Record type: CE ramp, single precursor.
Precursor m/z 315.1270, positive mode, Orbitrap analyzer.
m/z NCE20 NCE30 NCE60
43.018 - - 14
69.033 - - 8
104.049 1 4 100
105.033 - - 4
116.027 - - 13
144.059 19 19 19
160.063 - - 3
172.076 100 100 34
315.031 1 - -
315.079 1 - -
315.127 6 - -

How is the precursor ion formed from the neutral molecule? [M+H]+. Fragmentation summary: 172.076 C11H10NO+; 144.059 C5H10N3S+; 116.027 C3H6N3S+. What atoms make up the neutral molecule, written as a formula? C16H18N4OS. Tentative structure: CCn1c(C)nnc1SCc1nc(-c2ccccc2)oc1C.
